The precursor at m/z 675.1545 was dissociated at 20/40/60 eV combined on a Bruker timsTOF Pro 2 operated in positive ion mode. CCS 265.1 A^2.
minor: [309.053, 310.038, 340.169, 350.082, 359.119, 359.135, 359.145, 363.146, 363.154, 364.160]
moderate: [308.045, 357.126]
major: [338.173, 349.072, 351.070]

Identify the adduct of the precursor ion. [2M+Na]+
Theoretical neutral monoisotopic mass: 326.0822
Provide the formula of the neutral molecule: C18H15ClN2O2
Proposed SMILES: Cc1noc(C)c1NC(=O)c1cc(-c2ccccc2)ccc1Cl
